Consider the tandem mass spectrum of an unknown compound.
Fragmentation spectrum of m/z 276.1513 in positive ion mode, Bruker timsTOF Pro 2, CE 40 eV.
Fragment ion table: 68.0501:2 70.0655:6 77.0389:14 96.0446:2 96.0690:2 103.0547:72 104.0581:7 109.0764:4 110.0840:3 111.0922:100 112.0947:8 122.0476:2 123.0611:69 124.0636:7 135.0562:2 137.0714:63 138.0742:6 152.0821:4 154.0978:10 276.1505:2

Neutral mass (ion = [M+H]+): 276.1513 - 1.0073 = 275.1440 Da.
Within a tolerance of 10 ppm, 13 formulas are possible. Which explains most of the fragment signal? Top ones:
C12H19F2N3O2 -1.9 ppm, 77%
C15H18FN3O +2.3 ppm, 94%
C12H22FN3OS -10.0 ppm, 77%
The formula C15H18FN3O best accounts for the observed fragments, at +2.3 ppm and RDBE 8.
Taking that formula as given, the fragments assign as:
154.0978 C7H12N3O+, loss of C8H7F
152.0821 C7H10N3O+, loss of C8H9F
137.0714 C7H9N2O+, loss of C8H10FN
123.0611 C8H8F+, loss of C7H11N3O
111.0922 C6H11N2+, loss of C9H8FNO
110.0840 C6H10N2+, loss of C9H9FNO
109.0764 C6H9N2+, loss of C9H10FNO
103.0547 C8H7+, loss of C7H12FN3O
77.0389 C6H5+, loss of C9H14FN3O; phenyl
These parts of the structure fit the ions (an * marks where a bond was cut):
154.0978 *NC(=O)c1c(C)nn(C)c1C
152.0821 *NC(=O)c1c(C)nn(C)c1C
137.0714 *C(=O)c1c(C)nn(C)c1C
123.0611 *C(C)c1ccccc1F
Formula C15H18FN3O - structure Cc1nn(C)c(C)c1C(=O)NC(C)c1ccccc1F.
